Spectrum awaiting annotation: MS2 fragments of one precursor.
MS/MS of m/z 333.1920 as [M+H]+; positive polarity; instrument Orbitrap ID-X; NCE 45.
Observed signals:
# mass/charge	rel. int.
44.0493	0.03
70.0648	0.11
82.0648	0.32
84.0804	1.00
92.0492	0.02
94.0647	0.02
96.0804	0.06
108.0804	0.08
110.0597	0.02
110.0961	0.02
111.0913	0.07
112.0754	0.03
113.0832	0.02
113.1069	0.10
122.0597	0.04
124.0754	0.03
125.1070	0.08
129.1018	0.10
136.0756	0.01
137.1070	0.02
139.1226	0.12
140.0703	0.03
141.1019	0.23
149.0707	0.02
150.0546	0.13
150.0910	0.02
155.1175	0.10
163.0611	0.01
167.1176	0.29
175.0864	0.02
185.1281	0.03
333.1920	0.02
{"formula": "C17H24N4O3", "smiles": "c1(C(=O)NC2CN(C3CCCN(C)C3=O)C2)cncc(OC)c1C"}
